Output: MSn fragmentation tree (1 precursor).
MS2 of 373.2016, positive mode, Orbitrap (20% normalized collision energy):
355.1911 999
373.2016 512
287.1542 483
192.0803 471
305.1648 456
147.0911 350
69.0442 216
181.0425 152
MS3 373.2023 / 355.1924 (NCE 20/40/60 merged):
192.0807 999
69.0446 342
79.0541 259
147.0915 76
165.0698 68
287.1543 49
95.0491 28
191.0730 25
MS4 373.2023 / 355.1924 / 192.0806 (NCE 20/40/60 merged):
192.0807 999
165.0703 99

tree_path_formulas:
C23H25N4O+, minus H2O gives C23H23N4+, minus C9H13N3 gives C14H10N+
Q: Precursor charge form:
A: [M+H]+
Q: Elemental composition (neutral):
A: C23H24N4O
Q: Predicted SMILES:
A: N#Cc1ccccc1-c1ccc(CNC2CC(Cn3cccn3)CC2O)cc1
